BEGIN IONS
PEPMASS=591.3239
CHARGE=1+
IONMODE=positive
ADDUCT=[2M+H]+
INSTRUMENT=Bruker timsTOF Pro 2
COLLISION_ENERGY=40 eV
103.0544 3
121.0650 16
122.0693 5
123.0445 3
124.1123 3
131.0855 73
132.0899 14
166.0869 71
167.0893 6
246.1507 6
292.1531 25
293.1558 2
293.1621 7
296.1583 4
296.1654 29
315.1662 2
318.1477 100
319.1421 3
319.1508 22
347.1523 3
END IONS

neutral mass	295.1572
formula	C19H21NO2
fragments	296.1654 C19H22NO2+; 166.0869 C9H12NO2+; 131.0855 C10H11+; 121.0650 C8H9O+
groups	amide; phenol; benzene ring
smiles	c1ccc2c(c1)C(NC(=O)C(C)c1cccc(O)c1)CCC2
